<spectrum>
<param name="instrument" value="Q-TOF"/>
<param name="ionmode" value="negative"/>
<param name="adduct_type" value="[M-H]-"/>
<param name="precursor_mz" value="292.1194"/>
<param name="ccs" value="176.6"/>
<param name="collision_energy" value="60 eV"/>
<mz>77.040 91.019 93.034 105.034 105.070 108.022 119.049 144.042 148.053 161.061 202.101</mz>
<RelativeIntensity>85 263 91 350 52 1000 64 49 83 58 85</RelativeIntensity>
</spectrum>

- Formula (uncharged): C15H19NO5
- Structure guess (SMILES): CC(CNC(=O)c1ccc2c(c1)OCCCO2)CC(=O)O
